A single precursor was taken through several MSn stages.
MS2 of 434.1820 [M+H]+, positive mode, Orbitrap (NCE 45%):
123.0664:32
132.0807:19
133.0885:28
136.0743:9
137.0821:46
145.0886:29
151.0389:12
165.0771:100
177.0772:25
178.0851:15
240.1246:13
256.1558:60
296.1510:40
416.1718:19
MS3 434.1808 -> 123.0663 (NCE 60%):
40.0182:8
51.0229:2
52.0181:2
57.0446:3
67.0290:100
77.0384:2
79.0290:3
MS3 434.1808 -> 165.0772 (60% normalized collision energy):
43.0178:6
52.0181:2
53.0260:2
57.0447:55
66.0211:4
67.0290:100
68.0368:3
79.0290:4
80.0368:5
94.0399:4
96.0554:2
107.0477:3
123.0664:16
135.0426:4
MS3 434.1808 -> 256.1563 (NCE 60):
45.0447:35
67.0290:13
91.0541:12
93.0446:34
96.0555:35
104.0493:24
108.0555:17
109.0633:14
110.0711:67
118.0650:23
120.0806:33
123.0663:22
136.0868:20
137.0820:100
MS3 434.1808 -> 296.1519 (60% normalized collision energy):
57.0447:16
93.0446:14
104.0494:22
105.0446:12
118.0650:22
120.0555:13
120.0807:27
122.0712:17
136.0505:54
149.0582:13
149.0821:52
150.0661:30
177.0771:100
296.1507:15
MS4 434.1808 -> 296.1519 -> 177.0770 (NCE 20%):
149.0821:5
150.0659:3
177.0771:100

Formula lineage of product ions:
C23H24N5O4+ -(C18H17NO4)-> C5H7N4+
C23H24N5O4+ -(C16H15NO3)-> C7H9N4O+
C23H24N5O4+ -(C9H6O4)-> C14H18N5+
C23H24N5O4+ -(C7H6O3)-> C16H18N5O+ -(C8H9N)-> C8H9N4O+
formula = C23H23N5O4
smiles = c1ccccc1N1CCN(c2cc(NC(=O)COc3ccc4c(c3)OCO4)ncn2)CC1
